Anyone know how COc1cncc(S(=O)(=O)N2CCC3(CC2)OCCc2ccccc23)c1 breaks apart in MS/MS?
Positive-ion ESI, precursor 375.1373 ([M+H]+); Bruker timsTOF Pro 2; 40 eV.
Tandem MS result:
high [> 30 %]: [108.0451 [C6H6NO+] / 129.0709 [C10H9+] / 147.0813 [C10H11O+]]
mid [5–30 %]: [109.0525 [C6H7NO+] / 110.0606 [C6H8NO+] / 126.0557 / 141.0709 [C11H9+] / 142.0776 [C11H10+] / 157.1024 [C12H13+] / 159.0814 [C11H11O+] / 169.1010 [C13H13+] / 174.0228 [C6H8NO3S+] / 184.1127 [C13H14N+] / 201.0341 / 202.1237 [C13H16NO+] / 357.1284 [C19H21N2O3S+]]
